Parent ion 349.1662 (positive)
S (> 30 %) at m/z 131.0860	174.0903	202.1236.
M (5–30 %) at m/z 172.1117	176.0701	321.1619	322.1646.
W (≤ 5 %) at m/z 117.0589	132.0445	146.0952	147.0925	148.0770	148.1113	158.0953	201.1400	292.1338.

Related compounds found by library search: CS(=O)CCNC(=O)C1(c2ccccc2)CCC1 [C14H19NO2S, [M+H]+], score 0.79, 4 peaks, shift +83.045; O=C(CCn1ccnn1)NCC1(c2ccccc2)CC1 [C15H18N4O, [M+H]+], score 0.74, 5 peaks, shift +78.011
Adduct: [M+H]+
Identify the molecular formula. C20H20N4O2
Tentative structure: CC1c2ccccc2CCN1C(=O)CCn1nnc2ccccc2c1=O
MS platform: Bruker timsTOF Pro 2
Energy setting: 20 eV
Collision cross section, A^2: 261.3
